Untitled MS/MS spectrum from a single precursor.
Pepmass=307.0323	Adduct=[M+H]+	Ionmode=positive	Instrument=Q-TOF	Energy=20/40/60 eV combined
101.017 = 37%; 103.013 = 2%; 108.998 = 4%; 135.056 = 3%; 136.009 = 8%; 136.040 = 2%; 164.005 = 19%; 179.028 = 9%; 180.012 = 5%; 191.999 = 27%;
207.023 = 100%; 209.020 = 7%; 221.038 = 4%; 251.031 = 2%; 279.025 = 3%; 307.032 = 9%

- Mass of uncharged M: 306.0245
- Which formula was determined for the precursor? C12H11N4O2S2+
- Main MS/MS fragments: 207.023 C9H7N2O2S+; 191.999 C8H4N2O2S+; 101.017 C3H5N2S+
- Determine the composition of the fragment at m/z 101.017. C3H5N2S+
- Loss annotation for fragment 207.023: C3H4N2S
- State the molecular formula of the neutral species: C12H10N4O2S2
- Sum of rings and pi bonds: 10
- Which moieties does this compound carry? amide, methoxy, benzene ring, thiazole
- Give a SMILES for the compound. COc1ccc2nc(NC(=O)c3snnc3C)sc2c1
- Record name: N-(6-methoxy-1,3-benzothiazol-2-yl)-4-methyl-1,2,3-thiadiazole-5-carboxamide
